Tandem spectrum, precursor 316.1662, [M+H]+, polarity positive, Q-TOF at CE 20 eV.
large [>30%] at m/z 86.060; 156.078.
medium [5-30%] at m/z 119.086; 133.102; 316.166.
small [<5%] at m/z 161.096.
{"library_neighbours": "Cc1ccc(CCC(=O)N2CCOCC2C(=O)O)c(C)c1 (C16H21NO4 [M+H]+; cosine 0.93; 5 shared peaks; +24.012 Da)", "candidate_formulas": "C17H21N3O3 (+2.0 ppm), C15H18FN7 (-5.9 ppm), C12H27FNO5P (-6.9 ppm), C17H24ClF2N (+7.6 ppm); 34 CHNOPSFCl formulas within 10 ppm", "formula": "C17H21N3O3", "fragments": "156.078 C6H10N3O2+, 119.086 C9H11+, 86.060 C4H8NO+", "smiles": "CCc1ccc(CCC(=O)N2CCOCC2c2ncon2)cc1"}
